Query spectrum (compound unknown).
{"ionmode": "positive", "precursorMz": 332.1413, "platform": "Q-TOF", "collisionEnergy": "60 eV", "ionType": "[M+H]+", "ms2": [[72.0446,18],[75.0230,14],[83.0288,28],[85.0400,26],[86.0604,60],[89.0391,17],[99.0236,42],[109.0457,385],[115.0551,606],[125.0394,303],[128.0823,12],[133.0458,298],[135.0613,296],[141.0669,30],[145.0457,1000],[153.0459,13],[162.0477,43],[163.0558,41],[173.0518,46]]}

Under [M+H]+, neutral M equals 332.1413 - 1.0073 = 331.1340 Da.
Formula: C17H18FN3O3, +2.4 ppm, RDBE 10 (one of 56 candidates at 10 ppm).
Product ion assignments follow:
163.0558 C10H8FO+, loss of C7H11N3O2
145.0457 C10H6F+, loss of C7H13N3O3
135.0613 C9H8F+, loss of C8H11N3O3
133.0458 C9H6F+, loss of C8H13N3O3
109.0457 C7H6F+, loss of C10H13N3O3; fluorobenzyl
86.0604 C4H8NO+, loss of C13H11FN2O2
Structural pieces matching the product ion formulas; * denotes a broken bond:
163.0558 *C(=O)C1CC1c1ccccc1F
135.0613 *C1CC1c1ccccc1F
133.0458 *C1CC1c1ccccc1F
109.0457 *C(*)c1ccccc1F
These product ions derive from Cc1nnc(C2CN(C(=O)C3CC3c3ccccc3F)CCO2)o1, molecular formula C17H18FN3O3.
